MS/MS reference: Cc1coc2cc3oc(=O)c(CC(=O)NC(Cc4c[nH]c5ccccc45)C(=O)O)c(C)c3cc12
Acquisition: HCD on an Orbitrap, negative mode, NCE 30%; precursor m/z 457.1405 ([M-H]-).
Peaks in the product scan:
| m/z | rel. int. | ion |
|---|---|---|
| 203.082 | 100 | C11H11N2O2- |
| 239.082 | 23 |  |
| 227.071 | 14 | C14H11O3- |
| 156.045 | 9 |  |
| 116.050 | 9 | C8H6N- |
| 157.076 | 6 | C10H9N2- |
| 284.092 | 5 | C16H14NO4- |
| 159.092 | 4 | C10H11N2- |
| 296.092 | 4 | C17H14NO4- |
| 229.061 | 4 | C12H9N2O3- |
| 186.055 | 3 | C11H8NO2- |
| 100.003 | 3 | C3H2NO3- |
| 142.066 | 3 | C10H8N- |
| 253.051 | 3 | C15H9O4- |
| 156.068 | 2 | C10H8N2- |
| 413.152 | 2 |  |
